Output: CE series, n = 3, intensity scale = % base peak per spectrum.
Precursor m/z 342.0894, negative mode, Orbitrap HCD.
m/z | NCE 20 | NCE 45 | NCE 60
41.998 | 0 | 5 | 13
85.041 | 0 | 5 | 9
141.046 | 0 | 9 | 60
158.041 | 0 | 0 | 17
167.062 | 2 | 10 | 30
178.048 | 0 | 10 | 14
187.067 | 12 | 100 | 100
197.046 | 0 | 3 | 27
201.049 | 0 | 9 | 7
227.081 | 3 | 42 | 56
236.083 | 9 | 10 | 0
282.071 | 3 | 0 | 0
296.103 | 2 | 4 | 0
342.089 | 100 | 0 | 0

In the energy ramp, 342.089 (C15H15F3N3OS-) starts as the base peak and 187.067 (C11H8FN2-) ends as it.
What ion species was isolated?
[M-H]-
Determine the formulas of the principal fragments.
227.081 C11H10F3N2-; 197.046 C10H6F3N-; 187.067 C11H8FN2-; 178.048 C10H6F2N-; 167.062 C11H7N2-; 158.041 C10H5FN-; 41.998 CNO-
Molecular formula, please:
C15H16F3N3OS
Candidate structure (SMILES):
N1CSCC1C(=O)NCCc1c(C(F)(F)F)[nH]c2ccccc12
